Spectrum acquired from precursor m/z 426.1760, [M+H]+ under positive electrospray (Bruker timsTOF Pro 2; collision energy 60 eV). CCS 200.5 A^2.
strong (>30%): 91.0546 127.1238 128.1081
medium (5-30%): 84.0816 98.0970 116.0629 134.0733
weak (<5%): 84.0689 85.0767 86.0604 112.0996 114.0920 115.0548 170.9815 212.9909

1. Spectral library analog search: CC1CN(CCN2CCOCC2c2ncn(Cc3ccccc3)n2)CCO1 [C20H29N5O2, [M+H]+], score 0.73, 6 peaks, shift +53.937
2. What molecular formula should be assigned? C20H32BrN3O2
3. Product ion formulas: 128.1081 C7H14NO+; 127.1238 C7H15N2+; 116.0629 C9H8+; 98.0970 C6H12N+; 84.0816 C5H10N+
4. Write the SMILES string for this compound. CC(CN1CCOCC1)N1CCN(C(C)(CO)c2ccc(Br)cc2)CC1
